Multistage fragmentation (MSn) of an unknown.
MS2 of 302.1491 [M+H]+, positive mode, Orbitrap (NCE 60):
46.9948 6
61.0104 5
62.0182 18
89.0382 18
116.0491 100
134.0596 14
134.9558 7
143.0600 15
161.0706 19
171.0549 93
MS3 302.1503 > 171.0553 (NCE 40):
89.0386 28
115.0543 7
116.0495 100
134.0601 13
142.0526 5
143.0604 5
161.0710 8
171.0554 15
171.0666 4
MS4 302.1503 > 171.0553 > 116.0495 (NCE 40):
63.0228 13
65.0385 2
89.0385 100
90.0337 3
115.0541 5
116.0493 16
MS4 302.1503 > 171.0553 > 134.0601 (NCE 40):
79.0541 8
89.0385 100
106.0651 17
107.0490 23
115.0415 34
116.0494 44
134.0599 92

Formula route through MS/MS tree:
C16H20N3O3+ -(C6H13NO2)-> C10H7N2O+ -(C2HNO)-> C8H6N+
formula: C16H19N3O3
smiles: C(=O)(c1ccc(-c2cn[nH]c2)cc1)N1CC(CO)OCC1C
